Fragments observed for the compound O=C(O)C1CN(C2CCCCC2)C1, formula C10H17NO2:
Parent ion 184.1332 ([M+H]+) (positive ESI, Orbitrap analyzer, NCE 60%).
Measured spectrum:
large [above 30% of base peak] | 55.018 [C3H3O+]	55.054 [C4H7+]
medium [5-30%] | 83.086 [C6H11+]
small [below 5%] | 41.039 [C3H5+]	53.039 [C4H5+]	102.055 [C4H8NO2+]
